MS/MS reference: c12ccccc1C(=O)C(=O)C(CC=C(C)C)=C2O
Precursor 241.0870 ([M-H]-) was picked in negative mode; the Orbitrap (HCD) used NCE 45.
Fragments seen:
186.0312:100[C11H6O3-] 213.0549:11[C13H9O3-] 213.0918:8[C14H13O2-] 223.0384:4 226.0627:8[C14H10O3-] 241.0858:7[C15H13O3-]
